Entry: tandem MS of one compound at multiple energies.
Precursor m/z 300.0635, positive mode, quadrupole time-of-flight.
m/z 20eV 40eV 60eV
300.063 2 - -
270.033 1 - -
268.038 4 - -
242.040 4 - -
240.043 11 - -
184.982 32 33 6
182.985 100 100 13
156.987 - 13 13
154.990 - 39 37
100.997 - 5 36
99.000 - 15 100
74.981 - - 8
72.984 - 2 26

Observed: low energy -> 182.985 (C8H4ClO3+) base peak; high energy -> 99.000 (C5H4Cl+) base peak.
adduct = [M+H]+
formula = C13H14ClNO5
smiles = COC(=O)C(C)(C)NC(=O)c1cc(Cl)c2c(c1)OCO2
